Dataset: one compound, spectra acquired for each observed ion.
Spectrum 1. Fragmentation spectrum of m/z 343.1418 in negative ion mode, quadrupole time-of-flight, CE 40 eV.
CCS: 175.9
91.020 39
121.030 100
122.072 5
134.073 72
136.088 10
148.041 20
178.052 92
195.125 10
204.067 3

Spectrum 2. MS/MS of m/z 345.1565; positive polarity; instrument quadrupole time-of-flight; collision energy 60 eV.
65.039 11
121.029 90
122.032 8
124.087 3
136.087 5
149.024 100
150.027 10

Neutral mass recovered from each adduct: 344.1491 from 343.1418 as [M-H]-; 344.1492 from 345.1565 as [M+H]+.
1. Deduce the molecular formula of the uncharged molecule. C17H20N4O4
2. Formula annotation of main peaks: from the [M+H]+ precursor, 149.024 C8H5O3+; 136.087 C7H10N3+; 121.029 C7H5O2+; 65.039 C5H5+
3. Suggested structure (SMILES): Cc1n[nH]c(C2CCOC2CN(C)C(=O)c2ccc3c(c2)OCO3)n1
